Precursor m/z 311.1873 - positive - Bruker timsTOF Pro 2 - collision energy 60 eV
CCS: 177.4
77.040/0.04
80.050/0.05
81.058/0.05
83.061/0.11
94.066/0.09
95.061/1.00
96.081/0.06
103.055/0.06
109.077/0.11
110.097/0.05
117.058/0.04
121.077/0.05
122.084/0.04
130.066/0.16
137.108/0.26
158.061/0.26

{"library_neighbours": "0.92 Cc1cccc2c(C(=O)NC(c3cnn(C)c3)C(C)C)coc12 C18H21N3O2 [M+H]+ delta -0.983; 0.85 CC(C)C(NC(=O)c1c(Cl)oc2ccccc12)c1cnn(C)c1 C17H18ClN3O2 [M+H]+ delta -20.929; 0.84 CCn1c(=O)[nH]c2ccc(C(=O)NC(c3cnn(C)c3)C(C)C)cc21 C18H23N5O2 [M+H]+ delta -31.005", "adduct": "[M+H]+", "candidate_formulas": "C15H31FOS2 (0.0 ppm), C18H22N4O (+2.1 ppm), C16H27N2O2P (-3.2 ppm); 24 CHNOPSFCl formulas within 10 ppm", "formula": "C18H22N4O", "smiles": "n1(C)cc(C(NC(=O)c2cn(C)c3ccccc23)C(C)C)cn1"}
